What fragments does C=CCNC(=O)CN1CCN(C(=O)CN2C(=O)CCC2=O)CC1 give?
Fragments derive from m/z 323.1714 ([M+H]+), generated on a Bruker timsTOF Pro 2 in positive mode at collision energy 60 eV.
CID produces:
tall (above 30% of base peak): 84.0449, 197.1224
medium (5-30%): 267.0259
